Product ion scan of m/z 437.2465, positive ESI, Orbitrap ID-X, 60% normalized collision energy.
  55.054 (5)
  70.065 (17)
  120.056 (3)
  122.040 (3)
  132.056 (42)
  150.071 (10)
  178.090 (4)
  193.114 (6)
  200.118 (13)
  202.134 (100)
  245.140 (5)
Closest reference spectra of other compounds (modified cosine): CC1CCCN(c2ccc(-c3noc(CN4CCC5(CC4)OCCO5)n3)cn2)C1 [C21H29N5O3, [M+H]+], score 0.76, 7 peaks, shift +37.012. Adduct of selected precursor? [M+H]+. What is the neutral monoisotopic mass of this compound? 436.2387. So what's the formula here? C24H29FN6O. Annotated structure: CC1CCN(c2ccc(-c3noc(CN4CCN(c5ccccc5F)CC4)n3)cn2)CC1.
